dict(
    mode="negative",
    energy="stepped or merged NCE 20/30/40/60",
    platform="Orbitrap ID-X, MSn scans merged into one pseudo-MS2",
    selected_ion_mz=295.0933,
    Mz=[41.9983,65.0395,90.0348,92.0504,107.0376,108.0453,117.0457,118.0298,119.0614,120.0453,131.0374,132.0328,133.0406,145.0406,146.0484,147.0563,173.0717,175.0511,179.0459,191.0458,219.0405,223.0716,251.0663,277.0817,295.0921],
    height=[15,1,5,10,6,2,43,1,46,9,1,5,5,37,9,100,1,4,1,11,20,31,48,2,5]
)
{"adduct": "[M-H]-", "candidate_formulas": "C13H16N2O6 (-0.9 ppm), C7H17FN8S2 (+1.4 ppm), C22H13F (+1.5 ppm); 19 CHNOPSFCl formulas within 5 ppm", "formula": "C13H16N2O6", "smiles": "COC(=O)C(NC(=O)c1cccc(NC=O)c1O)C(C)O", "name": "N--Formylantimycic acid methyl ester"}
